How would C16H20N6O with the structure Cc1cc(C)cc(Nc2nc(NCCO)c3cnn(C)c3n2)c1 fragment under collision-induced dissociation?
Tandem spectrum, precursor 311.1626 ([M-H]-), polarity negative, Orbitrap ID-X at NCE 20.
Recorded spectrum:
M/Z:
145.0769, 281.1519, 311.1626
Int.:
8, 3, 100
ion:
-, C15H17N6-, C16H19N6O-
